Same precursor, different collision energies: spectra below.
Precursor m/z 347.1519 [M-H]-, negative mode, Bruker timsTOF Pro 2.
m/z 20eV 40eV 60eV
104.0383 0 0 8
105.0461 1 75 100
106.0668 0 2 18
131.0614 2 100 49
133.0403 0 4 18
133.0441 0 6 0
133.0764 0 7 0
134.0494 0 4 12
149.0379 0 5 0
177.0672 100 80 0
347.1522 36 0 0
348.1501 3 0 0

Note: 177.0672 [C9H9N2O2-] is the top peak at low CE, replaced by 105.0461 [C6H5N2-] once the energy is high.
What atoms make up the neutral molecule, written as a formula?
C20H20N4O2
Structure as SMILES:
Cc1cccc(-c2[nH]ncc2CNc2ccc(N3CCOC3=O)cc2)c1
